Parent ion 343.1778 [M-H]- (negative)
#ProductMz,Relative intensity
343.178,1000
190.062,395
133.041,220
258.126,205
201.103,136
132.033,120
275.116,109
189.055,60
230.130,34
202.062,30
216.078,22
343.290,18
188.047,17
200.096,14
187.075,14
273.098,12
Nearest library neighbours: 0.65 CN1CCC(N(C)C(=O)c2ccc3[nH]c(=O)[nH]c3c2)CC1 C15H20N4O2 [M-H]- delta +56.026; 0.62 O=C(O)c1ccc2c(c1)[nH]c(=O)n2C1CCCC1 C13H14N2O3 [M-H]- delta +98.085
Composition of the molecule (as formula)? C18H24N4O3
Which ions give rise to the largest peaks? 258.126 C14H16N3O2-; 190.062 C9H8N3O2-; 133.041 C7H5N2O-
Precursor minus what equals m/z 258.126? C4H7NO
Molecular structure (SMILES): [nH]1c(=O)n(C2CCCC2)c2ccc(C(=O)N(C)CCC(=O)NC)cc12
MS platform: Bruker timsTOF Pro 2
Energy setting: 20/40/60 eV combined
CCS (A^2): 183.9
